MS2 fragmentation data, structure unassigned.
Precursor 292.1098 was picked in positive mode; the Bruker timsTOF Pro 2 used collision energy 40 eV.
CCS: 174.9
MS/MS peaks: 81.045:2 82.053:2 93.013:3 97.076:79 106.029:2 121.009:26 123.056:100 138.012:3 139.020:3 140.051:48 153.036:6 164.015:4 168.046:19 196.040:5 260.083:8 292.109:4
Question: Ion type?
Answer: [M+H]+
Question: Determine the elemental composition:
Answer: C14H14FN3O3
Question: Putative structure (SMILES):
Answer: COC(=O)c1ccc(NC(=O)c2cc(C)nn2C)cc1F
